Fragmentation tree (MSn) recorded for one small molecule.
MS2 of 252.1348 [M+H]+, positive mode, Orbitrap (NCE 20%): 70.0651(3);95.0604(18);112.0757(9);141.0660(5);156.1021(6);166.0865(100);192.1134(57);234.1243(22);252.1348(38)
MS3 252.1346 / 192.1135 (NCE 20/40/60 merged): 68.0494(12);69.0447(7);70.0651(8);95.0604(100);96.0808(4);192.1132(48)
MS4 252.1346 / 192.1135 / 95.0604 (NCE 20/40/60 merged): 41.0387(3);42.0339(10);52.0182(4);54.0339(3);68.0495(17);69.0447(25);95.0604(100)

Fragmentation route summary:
C12H18N3O3+, minus C2H4O2 gives C10H14N3O+, minus C5H7NO gives C5H7N2+
{"formula": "C12H17N3O3", "smiles": "CC(C(=O)N1CCCC1CC(=O)O)n1cccn1"}
